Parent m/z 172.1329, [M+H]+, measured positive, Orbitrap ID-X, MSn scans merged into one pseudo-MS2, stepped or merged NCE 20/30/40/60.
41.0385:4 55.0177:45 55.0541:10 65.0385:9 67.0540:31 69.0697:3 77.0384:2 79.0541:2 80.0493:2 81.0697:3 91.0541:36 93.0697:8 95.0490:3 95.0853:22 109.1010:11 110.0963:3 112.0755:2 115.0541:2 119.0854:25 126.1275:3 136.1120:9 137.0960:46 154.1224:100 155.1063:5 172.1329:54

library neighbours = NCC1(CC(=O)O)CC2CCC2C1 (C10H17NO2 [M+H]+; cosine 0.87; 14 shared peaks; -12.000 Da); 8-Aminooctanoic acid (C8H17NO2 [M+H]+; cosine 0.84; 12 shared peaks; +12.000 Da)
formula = C9H17NO2
precursor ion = C9H18NO2+
class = Organic acids and derivatives > Carboxylic acids and derivatives > Amino acids, peptides, and analogues
name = gabapentin
smiles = NCC1(CC(=O)O)CCCCC1
